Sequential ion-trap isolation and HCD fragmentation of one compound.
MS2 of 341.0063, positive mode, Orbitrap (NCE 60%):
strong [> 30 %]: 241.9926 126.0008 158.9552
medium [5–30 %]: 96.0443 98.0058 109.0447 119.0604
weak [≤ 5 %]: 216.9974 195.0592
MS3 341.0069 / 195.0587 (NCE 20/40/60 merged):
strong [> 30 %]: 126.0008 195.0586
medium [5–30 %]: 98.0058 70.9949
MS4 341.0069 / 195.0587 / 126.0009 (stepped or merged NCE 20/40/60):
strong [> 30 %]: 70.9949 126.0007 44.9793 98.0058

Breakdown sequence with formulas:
C12H14BrN4OS+, minus C3H3BrN2 gives C9H11N2OS+, minus C4H7N gives C5H4NOS+
- Anyone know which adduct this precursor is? [M+H]+
- What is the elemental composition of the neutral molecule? C12H13BrN4OS
- SMILES: Cc1ncsc1C(=O)N1CC(Cn2cc(Br)cn2)C1
